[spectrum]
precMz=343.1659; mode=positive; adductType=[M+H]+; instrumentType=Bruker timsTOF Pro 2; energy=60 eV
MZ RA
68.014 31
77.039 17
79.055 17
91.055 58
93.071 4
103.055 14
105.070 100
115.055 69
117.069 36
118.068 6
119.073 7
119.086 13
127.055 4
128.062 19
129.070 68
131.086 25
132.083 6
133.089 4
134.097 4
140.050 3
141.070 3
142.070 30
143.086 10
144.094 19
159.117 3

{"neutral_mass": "342.1580", "precursor_ion": "C19H23N2O4+", "fragments": "144.094 C11H12+, 131.086 C10H11+, 129.070 C10H9+, 117.069 C9H9+, 115.055 C9H7+, 105.070 C8H9+, 91.055 C7H7+, 68.014 C3H2NO+", "diagnostic_ions": "91.055 = benzyl/tropylium; 77.039 = phenyl", "formula": "C19H22N2O4", "rdbe": "10", "groups": "ester, amide, benzene ring, pyrrolidine", "smiles": "CCOC(=O)c1cc(C(=O)N2CC(c3ccc(C)cc3)CC2C)on1", "name": "ethyl 5-[2-methyl-4-(4-methylphenyl)pyrrolidine-1-carbonyl]-1,2-oxazole-3-carboxylate"}
